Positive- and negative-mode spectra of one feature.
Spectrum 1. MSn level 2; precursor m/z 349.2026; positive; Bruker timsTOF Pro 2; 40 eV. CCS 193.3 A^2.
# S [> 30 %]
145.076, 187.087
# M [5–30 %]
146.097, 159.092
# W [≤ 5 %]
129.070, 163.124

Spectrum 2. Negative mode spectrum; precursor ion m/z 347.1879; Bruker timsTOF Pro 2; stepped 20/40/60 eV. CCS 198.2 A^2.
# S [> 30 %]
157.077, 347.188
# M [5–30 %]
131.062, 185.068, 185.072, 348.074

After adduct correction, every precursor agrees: 348.1953 from 349.2026 as [M+H]+, 348.1952 from 347.1879 as [M-H]-.
1. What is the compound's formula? C21H24N4O
2. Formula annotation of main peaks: from the [M+H]+ precursor, 187.087 C11H11N2O+; 159.092 C10H11N2+; 146.097 C10H12N+; 145.076 C9H9N2+; 129.070 C10H9+
3. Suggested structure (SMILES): Cc1cccc2[nH]c(CCC(=O)N3CC(N)C(c4ccccc4)C3)nc12
